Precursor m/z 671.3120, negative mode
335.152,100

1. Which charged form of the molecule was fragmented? [2M-H]-
2. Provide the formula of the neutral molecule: C19H20N4O2
3. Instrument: Bruker timsTOF Pro 2
4. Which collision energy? 20 eV
5. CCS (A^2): 263.6
